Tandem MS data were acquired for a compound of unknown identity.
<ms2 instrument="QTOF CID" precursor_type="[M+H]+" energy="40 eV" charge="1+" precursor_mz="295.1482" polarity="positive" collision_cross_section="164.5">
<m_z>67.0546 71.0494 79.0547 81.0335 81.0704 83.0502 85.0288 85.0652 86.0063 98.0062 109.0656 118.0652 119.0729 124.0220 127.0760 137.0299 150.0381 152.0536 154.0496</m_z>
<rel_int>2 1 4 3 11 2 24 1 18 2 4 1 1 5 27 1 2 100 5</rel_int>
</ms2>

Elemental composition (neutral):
C15H22N2O2S
Structural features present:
amide; thiazole
Tentative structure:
O=C(CCC1CCCO1)NC1(c2nccs2)CCCC1
